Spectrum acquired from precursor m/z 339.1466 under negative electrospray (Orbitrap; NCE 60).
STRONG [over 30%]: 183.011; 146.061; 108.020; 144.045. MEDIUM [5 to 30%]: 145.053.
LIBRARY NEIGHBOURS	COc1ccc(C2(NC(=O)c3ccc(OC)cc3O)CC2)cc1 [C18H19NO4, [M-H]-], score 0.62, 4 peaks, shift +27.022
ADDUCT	[M-H]-
FORMULA	C18H20N4O3
SMILES	O=C1CCc2cc(C(=O)Nc3cnn(CC4CCCO4)c3)ccc2N1
